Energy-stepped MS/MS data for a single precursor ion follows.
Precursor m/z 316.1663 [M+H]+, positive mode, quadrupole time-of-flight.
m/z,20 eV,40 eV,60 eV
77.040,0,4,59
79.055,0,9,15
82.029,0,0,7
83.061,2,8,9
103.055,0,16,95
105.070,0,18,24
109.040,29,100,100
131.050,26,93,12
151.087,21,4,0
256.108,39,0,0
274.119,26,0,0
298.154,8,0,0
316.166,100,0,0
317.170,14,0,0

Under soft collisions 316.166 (C17H22N3O3+) leads; under hard collisions 109.040 (C5H5N2O+) leads.
{"formula": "C17H21N3O3", "smiles": "Cc1nn(C(C)C)cc1C(=O)NCCc1ccc(C(=O)O)cc1"}
